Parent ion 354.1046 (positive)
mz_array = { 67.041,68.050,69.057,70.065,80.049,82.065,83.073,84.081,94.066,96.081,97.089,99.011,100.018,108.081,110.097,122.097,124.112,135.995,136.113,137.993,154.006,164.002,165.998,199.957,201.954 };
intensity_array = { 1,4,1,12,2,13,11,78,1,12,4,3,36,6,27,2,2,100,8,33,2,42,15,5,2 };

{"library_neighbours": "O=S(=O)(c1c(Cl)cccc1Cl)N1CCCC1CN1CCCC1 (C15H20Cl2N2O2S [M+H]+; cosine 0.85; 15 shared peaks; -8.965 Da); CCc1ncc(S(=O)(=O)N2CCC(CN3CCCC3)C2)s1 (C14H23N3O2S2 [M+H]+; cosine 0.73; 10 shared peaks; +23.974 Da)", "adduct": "[M+H]+", "neutral_mass": "353.0965", "candidate_formulas": "C16H20ClN3O2S (+2.4 ppm), C13H24Cl2F3NS (+4.1 ppm), C11H21Cl2N7S (+4.8 ppm), C13H16ClN7O3 (-8.5 ppm), C16H17ClFN3O3 (+8.7 ppm); 96 CHNOPSFCl formulas within 10 ppm", "formula": "C16H20ClN3O2S", "fragments": "135.995 C7H3ClN+; 110.097 C7H12N+; 100.018 C7H2N+; 84.081 C5H10N+; 82.065 C5H8N+", "diagnostic_ions": "70.065 = pyrrolinium (proline/pyrrolidine immonium)", "groups": "tertiary amine, nitrile, sulfonamide, benzene ring, pyrrolidine, aryl chloride", "smiles": "N#Cc1ccc(S(=O)(=O)N2CCCC2CN2CCCC2)cc1Cl", "instrument": "Bruker timsTOF Pro 2", "collision_energy": "60 eV", "ccs": "182.9"}
